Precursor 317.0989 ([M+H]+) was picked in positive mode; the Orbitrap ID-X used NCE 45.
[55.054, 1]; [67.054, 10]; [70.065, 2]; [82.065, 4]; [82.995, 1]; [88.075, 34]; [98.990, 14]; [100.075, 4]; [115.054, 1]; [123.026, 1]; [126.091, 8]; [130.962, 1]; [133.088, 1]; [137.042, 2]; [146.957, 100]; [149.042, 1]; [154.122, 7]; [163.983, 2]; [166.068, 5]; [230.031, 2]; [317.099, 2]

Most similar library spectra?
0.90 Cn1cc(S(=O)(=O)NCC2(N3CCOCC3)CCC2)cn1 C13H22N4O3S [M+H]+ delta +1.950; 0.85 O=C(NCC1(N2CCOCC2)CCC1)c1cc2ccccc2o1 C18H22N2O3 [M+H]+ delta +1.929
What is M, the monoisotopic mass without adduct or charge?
316.0915
Which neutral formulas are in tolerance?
C13H20N2O3S2 (+0.3 ppm), C11H14F2N6OS (-0.5 ppm), C10H16ClF3N4O2 (+0.7 ppm), C8H21ClN6OS2 (+3.0 ppm); 31 CHNOPSFCl formulas within 5 ppm
Determine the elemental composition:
C13H20N2O3S2
Are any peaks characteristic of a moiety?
100.075 = methylene-morpholinium
Tentative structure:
O=S(=O)(NCC1(N2CCOCC2)CCC1)c1cccs1
